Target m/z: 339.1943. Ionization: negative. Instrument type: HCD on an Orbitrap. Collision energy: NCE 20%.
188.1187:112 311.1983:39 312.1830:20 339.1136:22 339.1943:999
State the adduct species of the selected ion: [M-H]-. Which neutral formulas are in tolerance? C10H26ClFN10 (+0.4 ppm), C18H24N6O (+1.2 ppm), C18H32N2S2 (+2.6 ppm), C16H29N4O2P (-3.6 ppm); 17 CHNOPSFCl formulas within 5 ppm. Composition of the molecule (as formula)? C18H24N6O. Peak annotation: 311.1983 C17H23N6-, 188.1187 C11H14N3-. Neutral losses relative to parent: CO (carbon monoxide) to 311.1983. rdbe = 10. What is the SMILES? CCC(C)n1ncc2c(C(=O)Nc3c(C)nn(C)c3C)cc(C)nc21.
